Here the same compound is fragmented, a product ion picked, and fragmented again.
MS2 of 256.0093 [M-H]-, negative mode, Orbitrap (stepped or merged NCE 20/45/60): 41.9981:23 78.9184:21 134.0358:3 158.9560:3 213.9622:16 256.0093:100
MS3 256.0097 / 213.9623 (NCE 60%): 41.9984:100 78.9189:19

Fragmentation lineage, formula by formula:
C9H11BrN3O-, minus C3H6 gives C6H5BrN3O-
Question: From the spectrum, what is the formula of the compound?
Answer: C9H12BrN3O
Question: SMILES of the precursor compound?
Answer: Cc1[nH]nc(C(=O)N2CC(C)C2)c1Br
